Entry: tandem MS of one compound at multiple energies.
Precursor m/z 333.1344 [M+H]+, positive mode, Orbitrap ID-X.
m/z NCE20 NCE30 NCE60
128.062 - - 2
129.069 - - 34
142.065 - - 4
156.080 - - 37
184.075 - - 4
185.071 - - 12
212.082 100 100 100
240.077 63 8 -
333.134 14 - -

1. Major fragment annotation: 240.077 C13H10N3O2+, 212.082 C12H10N3O+
2. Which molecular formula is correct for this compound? C19H16N4O2
3. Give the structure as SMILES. Cc1ccc2ncc3c(=O)n(CC(=O)Nc4ccccc4)[nH]c3c2c1
4. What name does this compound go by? 2-{8-METHYL-3-OXO-2H,3H,5H-PYRAZOLO[4,3-C]QUINOLIN-2-YL}-N-PHENYLACETAMIDE
